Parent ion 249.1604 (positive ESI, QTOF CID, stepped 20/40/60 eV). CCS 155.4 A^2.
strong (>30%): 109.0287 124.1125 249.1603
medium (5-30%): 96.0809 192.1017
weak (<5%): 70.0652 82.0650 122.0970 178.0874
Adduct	[M+H]+
Candidate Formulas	C7H20N8S (-0.2 ppm), C11H21FN2O3 (-2.0 ppm), C14H20N2O2 (+2.6 ppm); 7 CHNOPSFCl formulas within 10 ppm
Formula	C14H20N2O2
Fragments	192.1017 C11H14NO2+, 178.0874 C10H12NO2+, 124.1125 C8H14N+, 109.0287 C6H5O2+, 96.0809 C6H10N+
Smiles	Cc1occc1C(=O)NC1CCN(C2CC2)CC1
Name	N-(1-cyclopropylpiperidin-4-yl)-2-methylfuran-3-carboxamide
